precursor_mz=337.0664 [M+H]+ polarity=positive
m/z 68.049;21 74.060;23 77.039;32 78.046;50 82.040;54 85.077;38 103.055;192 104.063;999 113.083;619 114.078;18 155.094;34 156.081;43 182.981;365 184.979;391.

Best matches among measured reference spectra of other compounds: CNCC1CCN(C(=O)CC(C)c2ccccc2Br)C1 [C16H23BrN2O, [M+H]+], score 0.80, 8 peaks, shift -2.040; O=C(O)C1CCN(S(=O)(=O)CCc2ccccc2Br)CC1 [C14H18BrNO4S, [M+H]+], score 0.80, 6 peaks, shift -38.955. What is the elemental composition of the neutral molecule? C14H17BrN4O. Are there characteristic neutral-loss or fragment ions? 77.039 = phenyl. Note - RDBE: 8. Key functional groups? amide, benzene ring, aryl bromide. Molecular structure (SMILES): CC(=O)N(C)Cc1cn(C(C)c2ccccc2Br)nn1. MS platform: Bruker timsTOF Pro 2. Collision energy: 40 eV. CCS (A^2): 167.7.
